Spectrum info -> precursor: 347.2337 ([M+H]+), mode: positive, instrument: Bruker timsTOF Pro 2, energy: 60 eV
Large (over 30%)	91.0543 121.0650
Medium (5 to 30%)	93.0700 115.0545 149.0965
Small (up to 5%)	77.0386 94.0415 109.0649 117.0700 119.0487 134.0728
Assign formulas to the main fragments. 149.0965 C10H13O+; 134.0728 C9H10O+; 121.0650 C8H9O+; 115.0545 C9H7+; 109.0649 C7H9O+; 93.0700 C7H9+; 91.0543 C7H7+; 77.0386 C6H5+. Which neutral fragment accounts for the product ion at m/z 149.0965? C10H18N2O2. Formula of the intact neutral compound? C20H30N2O3. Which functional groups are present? amide, alcohol, methoxy, tertiary amine, benzene ring, piperazine. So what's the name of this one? 1-[4-(2-hydroxycyclopentyl)piperazin-1-yl]-2-(2-methoxyphenyl)-2-methylpropan-1-one. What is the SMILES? COc1ccccc1C(C)(C)C(=O)N1CCN(C2CCCC2O)CC1.
